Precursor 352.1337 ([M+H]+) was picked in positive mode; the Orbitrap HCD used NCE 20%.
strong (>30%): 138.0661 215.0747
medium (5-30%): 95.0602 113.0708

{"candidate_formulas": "C16H19ClFN5O (+0.6 ppm), C12H20F2N5O3P (-2.2 ppm), C8H17F4N7O4 (-4.0 ppm); 37 CHNOPSFCl formulas within 5 ppm", "formula": "C16H19ClFN5O", "fragments": "215.0747 C10H13ClFN2+, 138.0661 C6H8N3O+, 113.0708 C5H9N2O+, 95.0602 C5H7N2+", "groups": "aniline nitrogen; urea; benzene ring; piperazine; pyrazole; aryl fluoride; aryl chloride", "smiles": "Cc1cc(CNC(=O)N2CCN(c3ccc(F)cc3Cl)CC2)n[nH]1", "name": "4-(2-chloro-4-fluorophenyl)-N-[(3-methyl-1H-pyrazol-5-yl)methyl]piperazine-1-carboxamide"}
